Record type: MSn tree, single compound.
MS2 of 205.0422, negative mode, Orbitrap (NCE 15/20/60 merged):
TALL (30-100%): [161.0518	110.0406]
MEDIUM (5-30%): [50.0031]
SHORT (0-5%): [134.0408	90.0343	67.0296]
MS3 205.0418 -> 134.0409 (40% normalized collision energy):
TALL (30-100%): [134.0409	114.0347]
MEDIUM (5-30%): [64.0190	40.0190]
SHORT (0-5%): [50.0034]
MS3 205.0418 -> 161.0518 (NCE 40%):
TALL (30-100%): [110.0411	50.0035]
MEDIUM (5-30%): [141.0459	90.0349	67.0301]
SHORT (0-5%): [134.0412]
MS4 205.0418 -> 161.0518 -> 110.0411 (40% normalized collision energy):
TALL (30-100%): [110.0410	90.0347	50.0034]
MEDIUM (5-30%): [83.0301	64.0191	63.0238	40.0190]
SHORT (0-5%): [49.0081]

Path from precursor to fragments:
C10H6FN2O2- -(CO2)-> C9H6FN2- -(C3HN)-> C6H5FN-
Precursor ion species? [M-H]-
Determine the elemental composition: C10H7FN2O2
Predicted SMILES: O=C(O)c1cncn1-c1ccc(F)cc1
Compound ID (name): 1-(4-fluorophenyl)-1H-imidazole-5-carboxylic acid
